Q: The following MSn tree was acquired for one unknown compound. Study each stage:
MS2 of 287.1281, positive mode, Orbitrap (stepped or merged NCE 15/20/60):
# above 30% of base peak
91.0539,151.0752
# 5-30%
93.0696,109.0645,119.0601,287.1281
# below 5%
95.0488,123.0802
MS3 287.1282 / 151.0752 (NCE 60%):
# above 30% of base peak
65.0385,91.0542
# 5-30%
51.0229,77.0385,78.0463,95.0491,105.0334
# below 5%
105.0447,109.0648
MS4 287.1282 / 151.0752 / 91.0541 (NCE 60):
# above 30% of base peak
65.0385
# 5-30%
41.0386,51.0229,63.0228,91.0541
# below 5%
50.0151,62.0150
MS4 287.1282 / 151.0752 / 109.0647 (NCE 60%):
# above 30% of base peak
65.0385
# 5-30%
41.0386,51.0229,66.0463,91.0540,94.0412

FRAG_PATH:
C17H19O4+, minus C8H8O2 gives C9H11O2+, minus C2H4O2 gives C7H7+
C17H19O4+, minus C8H8O2 gives C9H11O2+, minus C2H2O gives C7H9O+
1. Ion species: [M+H]+
2. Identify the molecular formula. C17H18O4
3. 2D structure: COc1cccc(OC)c1CCC(=O)c1ccc(O)cc1
4. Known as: Cochinchinenin A
